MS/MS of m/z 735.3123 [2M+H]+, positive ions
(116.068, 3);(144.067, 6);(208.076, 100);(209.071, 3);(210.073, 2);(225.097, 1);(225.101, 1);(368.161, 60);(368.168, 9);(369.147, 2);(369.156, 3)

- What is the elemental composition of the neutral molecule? C20H21N3O4
- What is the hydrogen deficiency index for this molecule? 12
- Structural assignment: COCC(=O)N(C)CC(=O)NC(c1cccnc1)c1cc2ccccc2o1
- Instrument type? Bruker timsTOF Pro 2
- Which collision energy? stepped 20/40/60 eV
- CCS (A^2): 257.7
